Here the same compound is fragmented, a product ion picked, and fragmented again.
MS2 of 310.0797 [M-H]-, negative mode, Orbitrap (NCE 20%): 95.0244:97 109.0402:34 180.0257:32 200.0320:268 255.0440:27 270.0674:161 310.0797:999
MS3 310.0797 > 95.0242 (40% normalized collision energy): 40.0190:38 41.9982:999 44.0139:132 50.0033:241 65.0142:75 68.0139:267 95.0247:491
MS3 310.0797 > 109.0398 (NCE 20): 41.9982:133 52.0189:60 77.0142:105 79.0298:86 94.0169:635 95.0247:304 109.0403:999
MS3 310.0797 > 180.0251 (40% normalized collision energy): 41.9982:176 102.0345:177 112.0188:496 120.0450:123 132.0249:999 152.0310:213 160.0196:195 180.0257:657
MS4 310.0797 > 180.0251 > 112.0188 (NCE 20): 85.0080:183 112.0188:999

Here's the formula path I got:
C14H11F3N3O2- -(C10H8F3NO)-> C4H3N2O-
C14H11F3N3O2- -(C9H6F3NO)-> C5H5N2O-
Give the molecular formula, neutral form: C14H12F3N3O2. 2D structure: COc1ncc(C(=O)NCc2ccccc2C(F)(F)F)cn1. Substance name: 2-METHOXY-N-{[2-(TRIFLUOROMETHYL)PHENYL]METHYL}PYRIMIDINE-5-CARBOXAMIDE.
